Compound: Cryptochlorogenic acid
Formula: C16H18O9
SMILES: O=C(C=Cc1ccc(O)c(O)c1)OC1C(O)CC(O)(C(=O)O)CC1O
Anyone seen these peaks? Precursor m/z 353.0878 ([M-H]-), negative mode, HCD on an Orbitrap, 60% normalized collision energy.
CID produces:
big peaks (above 30% of base peak): 93.0341, 135.0447 | mid-size peaks (5-30%): 59.0135, 67.0184, 85.0290, 111.0447, 134.0368, 173.0450, 191.0555 | small peaks (below 5%): 127.0397, 161.0241, 179.0348
